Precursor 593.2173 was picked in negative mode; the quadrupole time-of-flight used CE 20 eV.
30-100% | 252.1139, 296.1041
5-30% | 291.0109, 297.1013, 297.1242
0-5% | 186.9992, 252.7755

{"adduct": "[2M-H]-", "formula": "C16H15N3O3", "smiles": "Cc1cnc(C(=O)NC2CC(C(=O)O)c3ccccc32)cn1"}
